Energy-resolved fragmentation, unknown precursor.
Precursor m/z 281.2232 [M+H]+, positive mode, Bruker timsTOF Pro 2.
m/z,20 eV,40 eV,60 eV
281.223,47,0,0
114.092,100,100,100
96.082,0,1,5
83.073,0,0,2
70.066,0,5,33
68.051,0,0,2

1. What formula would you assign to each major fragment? 114.092 C6H12NO+; 70.066 C4H8N+
2. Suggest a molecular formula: C16H28N2O2
3. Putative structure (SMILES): O=C(C1CCCN1CCO)N1CCCC1C1CCCC1
4. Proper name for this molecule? 2-[(2S)-2-(2-cyclopentylpyrrolidine-1-carbonyl)pyrrolidin-1-yl]ethan-1-ol
